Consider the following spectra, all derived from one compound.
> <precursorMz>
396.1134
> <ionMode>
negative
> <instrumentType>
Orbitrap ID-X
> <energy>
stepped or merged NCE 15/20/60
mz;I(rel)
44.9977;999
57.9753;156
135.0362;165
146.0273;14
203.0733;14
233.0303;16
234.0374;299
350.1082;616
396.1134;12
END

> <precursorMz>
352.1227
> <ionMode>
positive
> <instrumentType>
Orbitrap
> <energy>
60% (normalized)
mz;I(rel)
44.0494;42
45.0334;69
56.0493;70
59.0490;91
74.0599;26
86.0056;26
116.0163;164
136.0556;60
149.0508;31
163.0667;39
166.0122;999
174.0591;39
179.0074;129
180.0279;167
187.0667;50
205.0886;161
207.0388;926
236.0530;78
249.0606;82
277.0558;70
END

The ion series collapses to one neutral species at 351.1152 from 396.1134 as [M+HCOO]-; 351.1154 from 352.1227 as [M+H]+.
FORMULA: C15H18FN5O2S
FRAGMENTS: from the [M+HCOO]- precursor, 350.1082 C15H17FN5O2S-, 57.9753 CNS-
SMILES: COCCNC(=O)CSc1nnc2n1CCN2c1ccc(F)cc1
